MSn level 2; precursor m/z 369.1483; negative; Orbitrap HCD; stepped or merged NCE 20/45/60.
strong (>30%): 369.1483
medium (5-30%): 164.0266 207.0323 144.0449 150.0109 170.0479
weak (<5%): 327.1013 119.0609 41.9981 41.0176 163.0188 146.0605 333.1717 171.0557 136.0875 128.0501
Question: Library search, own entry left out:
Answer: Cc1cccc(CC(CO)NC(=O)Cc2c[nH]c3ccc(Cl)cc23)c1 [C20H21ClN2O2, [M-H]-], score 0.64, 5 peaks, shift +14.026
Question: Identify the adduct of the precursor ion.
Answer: [M-H]-
Question: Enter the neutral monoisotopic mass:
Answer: 370.1560
Question: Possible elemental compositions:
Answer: C14H24F2N2O7 (+1.1 ppm), C20H23ClN4O (-1.2 ppm), C18H27O6P (+2.8 ppm), C23H24F2S (-3.0 ppm), C17H23FN2O6 (+4.2 ppm); 44 CHNOPSFCl formulas within 5 ppm
Question: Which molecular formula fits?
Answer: C20H23ClN4O
Question: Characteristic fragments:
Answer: 41.9981 = cyanate
Question: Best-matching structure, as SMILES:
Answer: CC(C)n1cc2c(n1)C(NC(=O)Cc1c[nH]c3cccc(Cl)c13)CCC2
Question: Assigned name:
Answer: 2-(4-chloro-1H-indol-3-yl)-N-[2-(propan-2-yl)-4,5,6,7-tetrahydro-2H-indazol-7-yl]acetamide
